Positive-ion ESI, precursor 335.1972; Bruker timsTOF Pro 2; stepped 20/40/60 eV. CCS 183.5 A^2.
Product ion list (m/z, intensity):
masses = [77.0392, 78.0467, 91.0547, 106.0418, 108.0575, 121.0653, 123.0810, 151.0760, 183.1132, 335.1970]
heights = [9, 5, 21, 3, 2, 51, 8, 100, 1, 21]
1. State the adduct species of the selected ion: [M+H]+
2. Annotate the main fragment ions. 151.0760 C9H11O2+; 123.0810 C8H11O+; 121.0653 C8H9O+; 91.0547 C7H7+; 77.0392 C6H5+
3. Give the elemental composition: C18H26N2O4
4. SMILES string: COc1ccc(OC)c(CN2CCN(C(=O)C3CCCO3)CC2)c1
